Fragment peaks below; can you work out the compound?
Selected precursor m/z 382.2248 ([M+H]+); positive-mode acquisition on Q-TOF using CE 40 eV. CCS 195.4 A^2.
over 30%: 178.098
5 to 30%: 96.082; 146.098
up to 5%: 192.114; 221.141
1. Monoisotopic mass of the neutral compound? 381.2165
2. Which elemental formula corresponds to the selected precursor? C21H28N5O2+
3. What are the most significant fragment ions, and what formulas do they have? 221.141 C11H17N4O+; 192.114 C10H14N3O+; 178.098 C9H12N3O+; 146.098 C10H12N+; 96.082 C6H10N+
4. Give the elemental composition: C21H27N5O2
5. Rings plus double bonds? 11
6. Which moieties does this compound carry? amide, methoxy, tertiary amine, aniline nitrogen, benzene ring, piperidine, pyrimidine
7. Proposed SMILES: COc1ccnc(NC2CCN(CC(=O)N3c4ccccc4CC3C)CC2)n1
